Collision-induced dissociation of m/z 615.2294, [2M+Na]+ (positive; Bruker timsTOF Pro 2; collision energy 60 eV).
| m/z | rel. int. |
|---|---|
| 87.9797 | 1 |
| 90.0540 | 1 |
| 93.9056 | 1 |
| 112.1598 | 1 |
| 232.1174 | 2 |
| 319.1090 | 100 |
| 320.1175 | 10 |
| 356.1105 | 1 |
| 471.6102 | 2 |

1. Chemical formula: C14H20N2O3S
2. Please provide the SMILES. C1CC(C(=O)O)CCN1C(=O)CCCc1csc(C)n1
